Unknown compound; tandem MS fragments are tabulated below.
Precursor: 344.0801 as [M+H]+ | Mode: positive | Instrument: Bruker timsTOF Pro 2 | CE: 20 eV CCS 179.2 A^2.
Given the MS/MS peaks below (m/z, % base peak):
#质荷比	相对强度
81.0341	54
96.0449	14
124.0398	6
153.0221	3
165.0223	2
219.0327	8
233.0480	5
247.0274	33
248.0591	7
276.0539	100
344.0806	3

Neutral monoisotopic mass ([M+H]+): 344.0801 - 1.0073 = 343.0728 Da
Taking C17H14ClN3O3 from the 94 candidates at 10 ppm (+1.3 ppm error, RDBE 12).
MS2 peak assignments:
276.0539 C13H11ClN3O2+, loss of C4H4O
248.0591 C12H11ClN3O+, loss of C5H4O2
247.0274 C12H8ClN2O2+, loss of C5H7NO
233.0480 C12H10ClN2O+, loss of C5H5NO2
219.0327 C11H8ClN2O+, loss of C6H7NO2
124.0398 C6H6NO2+, loss of C11H9ClN2O
96.0449 C5H6NO+, loss of C12H9ClN2O2
81.0341 C5H5O+, loss of C12H10ClN3O2
Best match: 4-[3-(3-chlorophenyl)-1,2,4-oxadiazol-5-yl]-1-[(furan-2-yl)methyl]pyrrolidin-2-one (C17H14ClN3O3), SMILES O=C1CC(c2nc(-c3cccc(Cl)c3)no2)CN1Cc1ccco1
